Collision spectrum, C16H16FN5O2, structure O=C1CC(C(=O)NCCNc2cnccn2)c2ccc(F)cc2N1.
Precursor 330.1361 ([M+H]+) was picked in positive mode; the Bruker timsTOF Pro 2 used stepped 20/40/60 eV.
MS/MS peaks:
s 30-100%: [330.1366 [C16H17FN5O2+] 164.0510 [C9H7FNO+] 146.0404 [C9H5FN+] 122.0716 [C6H8N3+]]
m 5-30%: [235.0884 [C12H12FN2O2+] 312.1254 [C16H15FN5O+] 72.0447 [C3H6NO+] 149.0822 [C7H9N4+] 95.0608 [C5H7N2+] 139.0980 [C6H11N4+] 126.0340 [C9H4N+]]
w 0-5%: [109.0452 [C7H6F+] 96.0554 [C4H6N3+] 136.0556 [C8H7FN+] 163.0668 [C9H8FN2+] 79.0292 [C4H3N2+] 150.0351 [C8H5FNO+]]
Collision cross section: 170.1
